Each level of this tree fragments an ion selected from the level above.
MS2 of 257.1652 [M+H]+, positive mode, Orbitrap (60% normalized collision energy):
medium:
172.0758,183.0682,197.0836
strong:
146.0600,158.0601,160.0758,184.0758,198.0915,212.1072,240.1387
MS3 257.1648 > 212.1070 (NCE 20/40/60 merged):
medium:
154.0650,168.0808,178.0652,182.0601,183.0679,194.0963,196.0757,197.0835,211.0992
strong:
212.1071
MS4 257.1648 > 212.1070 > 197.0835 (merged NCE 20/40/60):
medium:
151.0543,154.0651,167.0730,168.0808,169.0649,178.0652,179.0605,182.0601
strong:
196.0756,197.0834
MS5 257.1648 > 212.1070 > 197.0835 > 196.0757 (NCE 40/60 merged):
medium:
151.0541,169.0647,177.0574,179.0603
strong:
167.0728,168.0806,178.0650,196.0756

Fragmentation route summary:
C16H21N2O+ -(C2H7N)-> C14H14NO+ -(CH3)-> C13H11NO+ -(H)-> C13H10NO+
1. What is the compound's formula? C16H20N2O
2. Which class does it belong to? Phenanthrolines
3. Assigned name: huperzine b
4. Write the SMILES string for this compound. CC1=CC2Cc3[nH]c(=O)ccc3C3(C1)NCCCC23
5. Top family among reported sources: Lycopodiaceae
